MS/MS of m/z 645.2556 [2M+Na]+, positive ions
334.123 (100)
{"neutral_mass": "311.1333", "formula": "C16H19F2NO3", "instrument": "Bruker timsTOF Pro 2", "collision_energy": "20/40/60 eV combined", "ccs": "237.9"}
